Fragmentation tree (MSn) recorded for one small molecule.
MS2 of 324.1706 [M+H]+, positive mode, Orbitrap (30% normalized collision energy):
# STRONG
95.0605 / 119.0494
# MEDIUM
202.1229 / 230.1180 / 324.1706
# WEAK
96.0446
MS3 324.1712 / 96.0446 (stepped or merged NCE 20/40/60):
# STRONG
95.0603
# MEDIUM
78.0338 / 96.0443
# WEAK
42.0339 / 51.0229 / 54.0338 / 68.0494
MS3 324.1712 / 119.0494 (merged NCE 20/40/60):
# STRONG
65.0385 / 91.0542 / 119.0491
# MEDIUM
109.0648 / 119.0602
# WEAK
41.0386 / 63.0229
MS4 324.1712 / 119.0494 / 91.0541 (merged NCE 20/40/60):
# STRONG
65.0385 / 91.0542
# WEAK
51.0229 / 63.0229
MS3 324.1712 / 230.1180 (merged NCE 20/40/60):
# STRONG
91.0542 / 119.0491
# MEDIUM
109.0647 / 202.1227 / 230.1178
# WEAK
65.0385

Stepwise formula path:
C19H22N3O2+, minus C14H16N2O gives C5H6NO+
C19H22N3O2+, minus C11H15N3O gives C8H7O+, minus CO gives C7H7+
C19H22N3O2+, minus C5H6N2 gives C14H16NO2+
Elemental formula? C19H21N3O2
SMILES: Cc1ccc(C(=O)N2CCCC(C(=O)Nc3ccncc3)C2)cc1
Which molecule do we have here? 1-(4-methylbenzoyl)-N-(pyridin-4-yl)piperidine-3-carboxamide
